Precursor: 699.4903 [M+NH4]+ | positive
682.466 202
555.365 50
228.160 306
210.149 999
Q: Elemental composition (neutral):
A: C36H63N3O9
Q: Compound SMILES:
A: CCC(C)C1C(=O)OC(C(C)C)C(=O)N(C)C(C(C)CC)C(=O)OC(C(C)C)C(=O)N(C)C(C(C)CC)C(=O)OC(C(C)C)C(=O)N1C
Q: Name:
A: Enniatin A
Q: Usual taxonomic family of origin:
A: Nectriaceae
Q: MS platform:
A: Orbitrap ID-X
Q: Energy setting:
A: NCE 20%
